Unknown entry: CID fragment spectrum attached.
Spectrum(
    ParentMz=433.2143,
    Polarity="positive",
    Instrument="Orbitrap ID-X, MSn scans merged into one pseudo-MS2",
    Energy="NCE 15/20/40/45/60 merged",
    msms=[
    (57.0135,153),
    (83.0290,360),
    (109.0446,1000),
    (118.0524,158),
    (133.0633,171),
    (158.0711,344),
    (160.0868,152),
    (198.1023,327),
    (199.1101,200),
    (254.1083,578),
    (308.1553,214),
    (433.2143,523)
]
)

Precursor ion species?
[M+H]+
Write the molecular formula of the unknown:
C24H25FN6O
Name:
Mizolastine
Annotation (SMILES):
CN(c1nccc(=O)[nH]1)C1CCN(c2nc3ccccc3n2Cc2ccc(F)cc2)CC1
